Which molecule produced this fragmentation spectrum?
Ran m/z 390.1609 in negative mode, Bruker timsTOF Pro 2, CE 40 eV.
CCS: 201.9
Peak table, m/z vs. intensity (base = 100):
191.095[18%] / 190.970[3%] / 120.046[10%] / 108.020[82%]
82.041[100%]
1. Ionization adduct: [M+HCOO]-
2. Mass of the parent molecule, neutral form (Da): 345.1623
3. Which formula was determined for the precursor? C18H24N5O3S-
4. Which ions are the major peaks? 191.095 C9H11N4O-, 108.020 C4H2N3O-, 82.041 C3H4N3-
5. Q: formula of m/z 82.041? C3H4N3-
6. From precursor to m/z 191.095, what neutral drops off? C9H13NO2S
7. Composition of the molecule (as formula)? C17H23N5OS
8. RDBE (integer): 9
9. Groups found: urea; thioether; pyridine; pyrazole
10. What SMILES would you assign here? CSC1(CNC(=O)Nc2ccn(CCc3ccncc3)n2)CCC1
